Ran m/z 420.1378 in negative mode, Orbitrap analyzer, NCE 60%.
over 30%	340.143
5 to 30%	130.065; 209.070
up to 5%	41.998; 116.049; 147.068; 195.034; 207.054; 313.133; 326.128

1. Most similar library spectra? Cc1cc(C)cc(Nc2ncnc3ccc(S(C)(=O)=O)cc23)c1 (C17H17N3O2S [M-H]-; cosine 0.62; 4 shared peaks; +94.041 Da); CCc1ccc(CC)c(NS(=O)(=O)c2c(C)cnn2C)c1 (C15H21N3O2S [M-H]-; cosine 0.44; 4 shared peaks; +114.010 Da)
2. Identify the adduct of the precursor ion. [M-H]-
3. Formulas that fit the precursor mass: C17H25ClF5NO3 (+1.8 ppm), C23H23N3O3S (-2.2 ppm), C19H25ClN5O2P (+3.9 ppm), C12H20FN9O7 (-4.5 ppm); 88 CHNOPSFCl formulas within 5 ppm
4. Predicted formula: C23H23N3O3S
5. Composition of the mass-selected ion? C23H22N3O3S-
6. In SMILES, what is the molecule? c1cc2c(cc1C(=O)Nc1ccc(Cc3ccncc3)cc1)CCCN2S(C)(=O)=O
